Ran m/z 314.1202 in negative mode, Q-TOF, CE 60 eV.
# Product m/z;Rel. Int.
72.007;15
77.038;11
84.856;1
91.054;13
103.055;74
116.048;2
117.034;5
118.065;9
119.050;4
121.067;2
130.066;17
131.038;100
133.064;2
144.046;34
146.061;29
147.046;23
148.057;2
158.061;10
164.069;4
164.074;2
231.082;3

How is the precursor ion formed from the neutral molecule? [M-H]-. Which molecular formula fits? C18H18FNO3. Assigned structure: CC(C(=O)NC(Cc1ccccc1)C(=O)O)c1ccccc1F.
